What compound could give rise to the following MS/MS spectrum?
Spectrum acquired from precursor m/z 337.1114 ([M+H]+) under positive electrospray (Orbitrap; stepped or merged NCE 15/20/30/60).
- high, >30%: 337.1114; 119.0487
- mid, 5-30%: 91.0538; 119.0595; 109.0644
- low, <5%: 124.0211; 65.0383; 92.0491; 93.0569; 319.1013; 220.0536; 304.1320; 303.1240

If [M+H]+ is correct, the neutral compound is 337.1114 - 1.0073 = 336.1041 Da.
Mass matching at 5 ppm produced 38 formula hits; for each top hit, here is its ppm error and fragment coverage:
C10H12N10O4 -0.5 ppm, 96%
C10H20N6O3S2 +0.9 ppm, 97%
C18H16N4OS -1.1 ppm, 100%
C12H15F3N4O4 -1.2 ppm, 96%
C15H17FN4O2S -4.5 ppm, 100%
Fragment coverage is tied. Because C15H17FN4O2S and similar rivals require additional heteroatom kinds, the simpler C18H16N4OS is chosen (-1.1 ppm; RDBE 13).
Fragment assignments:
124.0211 C6H6NS+, loss of C12H11N3O
119.0487 C8H7O+, loss of C10H10N4S
91.0538 C7H7+, loss of C11H10N4OS
Identified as Cc1ccc(C(=O)Nc2ccc(SCc3cccnc3)nn2)cc1 (molecular formula C18H16N4OS).
